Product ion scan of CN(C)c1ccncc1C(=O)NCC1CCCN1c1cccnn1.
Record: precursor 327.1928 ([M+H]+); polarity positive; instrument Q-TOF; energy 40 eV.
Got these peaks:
major, over 30% | 149.072 [C8H9N2O+]
moderate, 5 to 30% | 121.076 [C7H9N2+], 162.103 [C9H12N3+]
minor, up to 5% | 92.049 [C6H6N+], 94.065 [C6H8N+], 119.061 [C7H7N2+], 126.103
